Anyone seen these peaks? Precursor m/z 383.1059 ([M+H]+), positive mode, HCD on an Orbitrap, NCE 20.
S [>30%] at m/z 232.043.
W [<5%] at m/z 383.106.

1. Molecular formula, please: C20H18N2O4S
2. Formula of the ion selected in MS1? C20H19N2O4S+
3. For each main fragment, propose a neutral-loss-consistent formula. 232.043 C12H10NO2S+
4. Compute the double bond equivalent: 13
5. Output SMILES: COc1cccc2c(SCC(=O)Nc3ccc4c(c3)OCCO4)nccc12
